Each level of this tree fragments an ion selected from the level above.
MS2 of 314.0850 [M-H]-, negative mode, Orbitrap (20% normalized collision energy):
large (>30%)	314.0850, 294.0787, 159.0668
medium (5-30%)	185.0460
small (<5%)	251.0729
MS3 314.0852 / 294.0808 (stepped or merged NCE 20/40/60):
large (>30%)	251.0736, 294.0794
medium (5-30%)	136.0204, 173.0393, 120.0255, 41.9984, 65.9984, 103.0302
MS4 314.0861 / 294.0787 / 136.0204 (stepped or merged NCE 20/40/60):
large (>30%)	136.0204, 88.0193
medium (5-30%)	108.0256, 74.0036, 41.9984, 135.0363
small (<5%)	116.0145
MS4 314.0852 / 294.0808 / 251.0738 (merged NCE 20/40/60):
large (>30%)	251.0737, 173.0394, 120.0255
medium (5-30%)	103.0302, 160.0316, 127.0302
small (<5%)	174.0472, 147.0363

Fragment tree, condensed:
C15H10F2N5O-, minus FH gives C15H9FN5O-, minus C8H6N4 gives C7H3FNO-
C15H10F2N5O-, minus FH gives C15H9FN5O-, minus CHNO gives C14H8FN4-
Formula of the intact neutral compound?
C15H11F2N5O
Give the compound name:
N-(2,5-DIFLUOROPHENYL)-2-[3-(PYRIDIN-2-YL)-1H-1,2,4-TRIAZOL-5-YL]ACETAMIDE
Please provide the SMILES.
O=C(Cc1nc(-c2ccccn2)n[nH]1)Nc1cc(F)ccc1F
